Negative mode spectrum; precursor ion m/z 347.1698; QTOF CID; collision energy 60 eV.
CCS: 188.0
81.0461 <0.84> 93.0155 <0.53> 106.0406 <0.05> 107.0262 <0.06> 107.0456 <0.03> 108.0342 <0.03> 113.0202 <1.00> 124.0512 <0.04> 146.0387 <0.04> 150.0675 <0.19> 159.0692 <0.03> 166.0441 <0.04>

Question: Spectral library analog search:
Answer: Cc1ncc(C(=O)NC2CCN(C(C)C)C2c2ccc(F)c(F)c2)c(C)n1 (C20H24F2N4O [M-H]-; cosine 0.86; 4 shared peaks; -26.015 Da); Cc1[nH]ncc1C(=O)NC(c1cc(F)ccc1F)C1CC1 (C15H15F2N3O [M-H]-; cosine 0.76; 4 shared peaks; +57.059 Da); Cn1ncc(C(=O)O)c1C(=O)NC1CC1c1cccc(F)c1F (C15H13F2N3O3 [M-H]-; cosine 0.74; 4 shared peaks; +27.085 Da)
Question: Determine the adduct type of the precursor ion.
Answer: [M-H]-
Question: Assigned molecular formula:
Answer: C18H22F2N4O
Question: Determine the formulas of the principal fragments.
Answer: 150.0675 C7H8N3O-; 113.0202 C6H3F2-; 81.0461 C4H5N2-
Question: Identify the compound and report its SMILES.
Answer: Cc1nc(C(=O)NC2CCN(C(C)C)C2c2ccc(F)c(F)c2)c[nH]1
